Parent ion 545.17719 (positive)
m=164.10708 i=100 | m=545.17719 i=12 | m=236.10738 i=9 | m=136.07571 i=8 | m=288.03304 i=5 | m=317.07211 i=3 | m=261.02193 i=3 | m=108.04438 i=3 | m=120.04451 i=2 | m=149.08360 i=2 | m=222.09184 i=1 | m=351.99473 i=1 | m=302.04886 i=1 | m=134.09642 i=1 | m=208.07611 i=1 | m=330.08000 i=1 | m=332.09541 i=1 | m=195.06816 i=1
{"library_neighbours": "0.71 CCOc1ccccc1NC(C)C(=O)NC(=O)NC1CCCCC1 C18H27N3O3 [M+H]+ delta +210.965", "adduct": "[M]+", "formula": "C27H33N2O6S2+", "precursor_ion": "C27H33N2O6S2+", "class": "Benzenoids > Benzene and substituted derivatives > Diphenylmethanes", "groups": "aniline nitrogen, sulfonic acid, benzene ring", "smiles": "CCN(CC)c1ccc(C(=C2C=CC(=[N+](CC)CC)C=C2)c2cc(S(=O)(=O)O)ccc2S(=O)(=O)O)cc1", "name": "4-{[4-(Diethylamino)phenyl](2,5-disulfophenyl)methylidene}-N,N-diethylcyclohexa-2,5-dien-1-iminium", "instrument": "Orbitrap ID-X", "collision_energy": "stepped or merged NCE 20/60"}
